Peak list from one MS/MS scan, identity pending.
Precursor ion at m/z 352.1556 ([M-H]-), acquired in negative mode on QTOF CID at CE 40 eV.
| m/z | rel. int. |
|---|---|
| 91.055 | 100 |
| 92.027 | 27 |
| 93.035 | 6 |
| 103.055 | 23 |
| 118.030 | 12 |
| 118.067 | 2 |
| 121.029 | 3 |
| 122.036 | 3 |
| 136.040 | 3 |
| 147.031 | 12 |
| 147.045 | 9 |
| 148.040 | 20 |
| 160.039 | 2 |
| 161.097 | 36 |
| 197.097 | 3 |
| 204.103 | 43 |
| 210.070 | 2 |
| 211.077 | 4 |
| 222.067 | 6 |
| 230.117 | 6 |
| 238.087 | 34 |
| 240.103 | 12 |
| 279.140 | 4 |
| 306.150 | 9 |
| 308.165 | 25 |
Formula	C21H23NO4
Name	(2R)-2-{[3-(cyclopentyloxy)phenyl]formamido}-3-phenylpropanoic acid
Smiles	O=C(NC(Cc1ccccc1)C(=O)O)c1cccc(OC2CCCC2)c1
